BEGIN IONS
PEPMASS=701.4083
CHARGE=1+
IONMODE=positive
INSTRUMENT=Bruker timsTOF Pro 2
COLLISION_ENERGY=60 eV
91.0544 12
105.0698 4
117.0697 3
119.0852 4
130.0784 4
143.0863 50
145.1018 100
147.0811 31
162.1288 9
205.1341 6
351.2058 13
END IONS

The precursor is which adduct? [2M+H]+. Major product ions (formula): 351.2058 C22H27N2O2+; 205.1341 C12H17N2O+; 162.1288 C11H16N+; 147.0811 C10H11O+; 145.1018 C11H13+; 143.0863 C11H11+; 105.0698 C8H9+; 91.0544 C7H7+. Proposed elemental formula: C22H26N2O2. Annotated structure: Cc1cccc(CC2CN(C(=O)NC(C)C3COc4ccccc43)C2)c1.
